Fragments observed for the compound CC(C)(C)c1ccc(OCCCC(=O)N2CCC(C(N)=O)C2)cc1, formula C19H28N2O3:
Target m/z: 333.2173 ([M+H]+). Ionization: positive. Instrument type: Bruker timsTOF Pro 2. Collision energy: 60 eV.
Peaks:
# Large (over 30%)
98.0607 [C5H8NO+] 124.0399 [C6H6NO2+] 183.1134 [C9H15N2O2+]
# Medium (5 to 30%)
69.0342 [C4H5O+] 70.0661 [C4H8N+] 86.0609 [C4H8NO+] 96.0453 [C5H6NO+] 107.0498 [C7H7O+] 115.0549 [C9H7+] 115.0872 [C5H11N2O+] 117.0707 [C9H9+] 127.0547 [C10H7+] 141.0660 [C6H9N2O2+]
# Small (up to 5%)
68.0504 [C4H6N+] 77.0394 [C6H5+] 79.0547 [C6H7+] 91.0549 [C7H7+] 138.0920 [C8H12NO+] 145.0653 [C10H9O+] 154.0870 [C8H12NO2+]
CCS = 193.5
